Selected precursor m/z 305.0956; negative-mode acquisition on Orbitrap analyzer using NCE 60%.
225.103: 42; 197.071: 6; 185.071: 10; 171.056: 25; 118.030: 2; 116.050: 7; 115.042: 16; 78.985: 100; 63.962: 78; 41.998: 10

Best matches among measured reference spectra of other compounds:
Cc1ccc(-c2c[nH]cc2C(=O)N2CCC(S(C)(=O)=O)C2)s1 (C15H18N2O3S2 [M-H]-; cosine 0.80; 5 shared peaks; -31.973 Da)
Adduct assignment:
[M-H]-
Monoisotopic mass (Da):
306.1038
Which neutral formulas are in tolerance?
C14H20ClFO4 (-1.8 ppm), C15H18N2O3S (-3.1 ppm), C13H17F3N2OS (+4.9 ppm); 27 CHNOPSFCl formulas within 5 ppm
Which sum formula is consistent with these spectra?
C15H18N2O3S
Product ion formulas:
225.103 C14H13N2O-; 78.985 CH3O2S-; 63.962 O2S-
Which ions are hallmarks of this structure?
41.998 = cyanate
2D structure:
CS(=O)(=O)C1CCCN(C(=O)c2ccc3cc[nH]c3c2)C1
